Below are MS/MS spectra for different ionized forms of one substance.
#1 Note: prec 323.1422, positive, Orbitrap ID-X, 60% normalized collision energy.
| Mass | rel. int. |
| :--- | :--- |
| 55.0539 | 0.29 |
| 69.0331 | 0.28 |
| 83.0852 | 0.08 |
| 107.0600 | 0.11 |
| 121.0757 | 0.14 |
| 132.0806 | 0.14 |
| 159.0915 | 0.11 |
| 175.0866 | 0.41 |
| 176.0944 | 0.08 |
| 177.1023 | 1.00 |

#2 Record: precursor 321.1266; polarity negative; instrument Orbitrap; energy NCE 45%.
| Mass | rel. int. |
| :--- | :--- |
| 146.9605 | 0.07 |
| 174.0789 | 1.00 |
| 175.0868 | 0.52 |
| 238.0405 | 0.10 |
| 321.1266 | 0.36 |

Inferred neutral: 322.1349 from 323.1422 as [M+H]+; 322.1339 from 321.1266 as [M-H]-
Deduce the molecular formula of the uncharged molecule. C16H22N2O3S. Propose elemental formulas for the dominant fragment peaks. from the [M+H]+ precursor, 177.1023 C10H13N2O+, 175.0866 C10H11N2O+, 132.0806 C9H10N+, 69.0331 C4H5O+, 55.0539 C4H7+. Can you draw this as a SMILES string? O=C1CCCN1c1ccc(NS(=O)(=O)C2CCCCC2)cc1.
